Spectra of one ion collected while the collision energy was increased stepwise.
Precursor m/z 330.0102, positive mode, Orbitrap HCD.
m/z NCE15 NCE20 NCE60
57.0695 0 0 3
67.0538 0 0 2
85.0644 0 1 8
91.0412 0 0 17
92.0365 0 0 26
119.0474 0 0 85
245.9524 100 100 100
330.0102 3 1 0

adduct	[M+H]+
fragments	245.9524 C6H5IN3+, 119.0474 C6H5N3+
formula	C11H12IN3O
smiles	Ic1nn(C2CCCCO2)c2cccnc12
